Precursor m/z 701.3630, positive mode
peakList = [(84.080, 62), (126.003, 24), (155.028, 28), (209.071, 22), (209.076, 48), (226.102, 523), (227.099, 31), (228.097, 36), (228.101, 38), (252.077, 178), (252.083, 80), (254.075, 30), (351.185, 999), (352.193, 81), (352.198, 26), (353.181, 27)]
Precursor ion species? [2M+H]+. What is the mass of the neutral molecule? 350.1776. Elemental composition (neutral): C17H26N4O2S. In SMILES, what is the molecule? N1(C(=O)c2csc(C)n2)CCC(NC(=O)NC2CCCCC2)CC1. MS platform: Bruker timsTOF Pro 2. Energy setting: stepped 20/40/60 eV. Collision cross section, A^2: 267.6.
